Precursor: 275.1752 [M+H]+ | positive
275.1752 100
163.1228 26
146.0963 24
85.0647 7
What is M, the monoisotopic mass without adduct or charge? 274.1681. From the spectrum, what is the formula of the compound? C16H22N2O2. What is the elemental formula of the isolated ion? C16H23N2O2+. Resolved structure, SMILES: NC1CN(C(=O)C2CCOCC2)CC1c1ccccc1. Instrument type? Orbitrap ID-X. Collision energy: NCE 20%.
